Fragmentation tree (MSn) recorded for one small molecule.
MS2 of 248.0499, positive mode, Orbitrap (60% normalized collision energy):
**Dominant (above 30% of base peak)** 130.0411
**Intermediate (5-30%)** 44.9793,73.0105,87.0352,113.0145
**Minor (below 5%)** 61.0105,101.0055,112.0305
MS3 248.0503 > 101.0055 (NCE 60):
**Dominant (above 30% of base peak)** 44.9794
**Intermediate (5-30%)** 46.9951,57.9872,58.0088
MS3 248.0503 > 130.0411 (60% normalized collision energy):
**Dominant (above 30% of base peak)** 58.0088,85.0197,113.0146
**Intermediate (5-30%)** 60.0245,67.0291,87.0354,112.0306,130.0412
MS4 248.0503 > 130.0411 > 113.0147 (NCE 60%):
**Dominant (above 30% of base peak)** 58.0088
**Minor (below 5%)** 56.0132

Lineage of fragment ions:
C8H11FN3O3S+ -(C4H6FN3O2)-> C4H5OS+
C8H11FN3O3S+ -(C4H6O2S)-> C4H5FN3O+ -(H3N)-> C4H2FN2O+
Which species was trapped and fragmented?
[M+H]+
Formula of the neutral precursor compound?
C8H10FN3O3S
Class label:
Nucleosides, nucleotides, and analogues > Nucleoside and nucleotide analogues > 3-thia pyrimidine nucleosides
Resolved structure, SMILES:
Nc1nc(=O)n(C2CSC(CO)O2)cc1F
What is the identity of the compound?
Emtricitabine
